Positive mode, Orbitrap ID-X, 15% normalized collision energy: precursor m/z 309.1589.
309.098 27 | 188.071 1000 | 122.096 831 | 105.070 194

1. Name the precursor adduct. [M+H]+
2. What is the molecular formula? C19H20N2O2
3. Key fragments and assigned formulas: 188.071 C11H10NO2+; 122.096 C8H12N+; 105.070 C8H9+
